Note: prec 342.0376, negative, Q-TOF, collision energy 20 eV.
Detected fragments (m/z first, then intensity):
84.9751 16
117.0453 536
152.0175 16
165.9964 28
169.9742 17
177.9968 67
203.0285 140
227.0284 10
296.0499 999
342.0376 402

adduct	[M-H]-
formula	C16H13N3O2S2
name	N-(4-cyanophenyl)-3-(thiophene-3-carbonyl)-1,3-thiazolidine-4-carboxamide
smiles	N#Cc1ccc(NC(=O)C2CSCN2C(=O)c2ccsc2)cc1
